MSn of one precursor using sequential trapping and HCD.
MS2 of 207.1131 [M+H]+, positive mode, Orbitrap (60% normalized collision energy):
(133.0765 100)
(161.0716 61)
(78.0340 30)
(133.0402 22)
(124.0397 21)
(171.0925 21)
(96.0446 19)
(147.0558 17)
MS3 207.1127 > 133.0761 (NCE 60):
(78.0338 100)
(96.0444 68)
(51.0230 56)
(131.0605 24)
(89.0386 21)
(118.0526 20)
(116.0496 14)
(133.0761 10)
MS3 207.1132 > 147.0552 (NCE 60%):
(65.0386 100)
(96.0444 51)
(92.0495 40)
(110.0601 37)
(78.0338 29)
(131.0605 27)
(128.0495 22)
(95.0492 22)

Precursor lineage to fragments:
C11H15N2O2+ -(C3H6O2)-> C8H9N2+
C11H15N2O2+ -(C3H8O)-> C8H7N2O+
FORMULA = C11H14N2O2
SMILES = O=C(O)c1cccnc1N1CCCCC1
NAME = 2-Piperidinonicotinic acid
